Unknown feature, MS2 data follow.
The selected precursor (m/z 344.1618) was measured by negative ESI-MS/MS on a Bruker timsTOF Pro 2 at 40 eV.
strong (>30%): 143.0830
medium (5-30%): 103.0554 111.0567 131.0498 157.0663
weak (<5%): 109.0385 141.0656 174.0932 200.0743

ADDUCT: [M-H]-
NEUTRAL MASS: 345.1689
PRECURSOR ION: C18H22N3O4-
FRAGMENTS: 157.0663 C11H9O-; 143.0830 C6H11N2O2-; 131.0498 C9H7O-; 111.0567 C5H7N2O-; 103.0554 C8H7-
FORMULA: C18H23N3O4
RDBE: 9
GROUPS: lactam; methoxy; urea; benzene ring; furan
SMILES: COCCN1CN(C(=O)NC(C)c2oc3ccccc3c2C)CC1=O
